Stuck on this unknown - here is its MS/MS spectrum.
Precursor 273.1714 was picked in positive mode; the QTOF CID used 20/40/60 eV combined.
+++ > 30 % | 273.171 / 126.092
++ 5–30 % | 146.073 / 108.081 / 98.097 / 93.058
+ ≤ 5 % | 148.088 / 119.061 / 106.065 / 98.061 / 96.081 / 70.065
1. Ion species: [M+H]+
2. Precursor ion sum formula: C15H21N4O+
3. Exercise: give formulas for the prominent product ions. 126.092 C7H12NO+, 108.081 C7H10N+, 98.097 C6H12N+
4. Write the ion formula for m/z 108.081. C7H10N+
5. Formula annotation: C15H20N4O
6. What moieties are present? amide, tertiary amine, benzene ring, piperidine, pyrazole
7. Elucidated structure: Cc1n[nH]c2cc(NC(=O)C3CCN(C)CC3)ccc12
8. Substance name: 1-methyl-N-(3-methyl-1H-indazol-6-yl)piperidine-4-carboxamide
